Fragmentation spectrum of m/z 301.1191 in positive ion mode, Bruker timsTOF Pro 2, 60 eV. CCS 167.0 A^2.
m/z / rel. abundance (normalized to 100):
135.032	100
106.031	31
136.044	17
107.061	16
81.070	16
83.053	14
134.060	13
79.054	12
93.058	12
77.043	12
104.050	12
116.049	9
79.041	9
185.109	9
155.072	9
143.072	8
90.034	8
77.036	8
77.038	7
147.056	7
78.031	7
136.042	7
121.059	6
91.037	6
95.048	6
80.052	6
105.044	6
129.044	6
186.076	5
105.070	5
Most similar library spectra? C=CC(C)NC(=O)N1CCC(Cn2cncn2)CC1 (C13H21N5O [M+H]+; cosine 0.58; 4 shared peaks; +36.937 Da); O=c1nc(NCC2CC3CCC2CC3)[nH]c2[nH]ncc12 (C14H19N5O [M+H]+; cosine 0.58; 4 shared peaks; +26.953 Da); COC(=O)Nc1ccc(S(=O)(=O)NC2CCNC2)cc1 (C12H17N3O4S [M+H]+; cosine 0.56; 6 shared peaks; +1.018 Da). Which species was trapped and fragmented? [M+H-H2O]+. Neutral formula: C16H18N2O5. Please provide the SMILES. COC(=O)Nc1cccc(NC(=O)C2CC=CCC2C(=O)O)c1.
